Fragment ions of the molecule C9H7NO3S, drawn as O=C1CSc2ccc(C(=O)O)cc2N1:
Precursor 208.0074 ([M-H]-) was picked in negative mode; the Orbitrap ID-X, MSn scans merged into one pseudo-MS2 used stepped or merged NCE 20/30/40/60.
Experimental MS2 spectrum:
{"ions": [[164.017, 100, "C8H6NOS-"], [41.998, 38, "CNO-"], [136.022, 32, "C7H6NS-"], [122.007, 16, "C6H4NS-"], [134.007, 15, "C7H4NS-"], [140.017, 11, "C6H6NOS-"], [208.006, 9, "C9H6NO3S-"], [57.975, 8, "CNS-"], [94.996, 8], [118.030, 6, "C7H4NO-"], [131.037, 3, "C8H5NO-"], [120.999, 3, "C6H3NS-"]]}
